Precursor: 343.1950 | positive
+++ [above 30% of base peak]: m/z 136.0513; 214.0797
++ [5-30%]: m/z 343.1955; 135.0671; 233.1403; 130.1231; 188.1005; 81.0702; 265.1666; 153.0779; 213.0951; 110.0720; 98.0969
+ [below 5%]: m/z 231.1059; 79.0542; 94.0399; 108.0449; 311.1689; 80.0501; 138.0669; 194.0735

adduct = [M+H]+
neutral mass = 342.1867
formula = C16H24F2N4O2
smiles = COC1CCC(NC(=O)c2cnn3c2NC(C)CC3C(F)F)CC1
instrument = Bruker timsTOF Pro 2
collision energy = 40 eV
ccs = 186.3
